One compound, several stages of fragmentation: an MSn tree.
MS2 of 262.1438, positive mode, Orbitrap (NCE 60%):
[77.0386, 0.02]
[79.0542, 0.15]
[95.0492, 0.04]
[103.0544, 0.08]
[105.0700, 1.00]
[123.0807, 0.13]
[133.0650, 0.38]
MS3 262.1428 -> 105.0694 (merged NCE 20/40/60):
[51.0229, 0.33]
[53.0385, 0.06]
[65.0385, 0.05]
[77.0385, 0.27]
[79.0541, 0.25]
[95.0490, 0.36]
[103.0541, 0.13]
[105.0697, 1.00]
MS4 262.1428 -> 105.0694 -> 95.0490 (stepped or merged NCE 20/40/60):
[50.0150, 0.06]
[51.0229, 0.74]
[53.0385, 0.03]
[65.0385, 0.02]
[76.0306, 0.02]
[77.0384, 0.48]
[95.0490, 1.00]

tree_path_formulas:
C15H20NO3+ -(C7H11NO3)-> C8H9+
{"adduct": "[M+H]+", "formula": "C15H19NO3", "smiles": "Cc1cccc(C)c1C(=O)N1CCCC(C(=O)O)C1"}
